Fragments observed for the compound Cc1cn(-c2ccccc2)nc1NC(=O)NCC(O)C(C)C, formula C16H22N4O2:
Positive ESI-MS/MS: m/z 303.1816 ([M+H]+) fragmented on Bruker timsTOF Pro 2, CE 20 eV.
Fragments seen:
200.082 ... 1.00; 303.182 ... 0.64; 174.103 ... 0.44; 104.108 ... 0.31; 217.109 ... 0.28; 229.109 ... 0.23; 86.097 ... 0.21; 285.171 ... 0.20
CCS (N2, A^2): 175.8
